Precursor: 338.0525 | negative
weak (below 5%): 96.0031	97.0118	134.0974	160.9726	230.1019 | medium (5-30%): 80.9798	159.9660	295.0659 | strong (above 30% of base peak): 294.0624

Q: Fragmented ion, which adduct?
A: [M-H]-
Q: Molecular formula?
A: C15H17NO4S2
Q: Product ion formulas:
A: 294.0624 C14H16NO2S2-, 159.9660 C5H4O2S2-, 134.0974 C9H12N-, 80.9798 C4HS-
Q: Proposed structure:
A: Cc1cc(S(=O)(=O)N(C)c2cccc(C)c2C)sc1C(=O)O
Q: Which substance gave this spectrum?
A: 5-[(2,3-dimethylphenyl)(methyl)sulfamoyl]-3-methylthiophene-2-carboxylic acid
Q: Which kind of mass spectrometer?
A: Bruker timsTOF Pro 2
Q: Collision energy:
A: 20/40/60 eV combined
Q: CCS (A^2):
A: 250.6
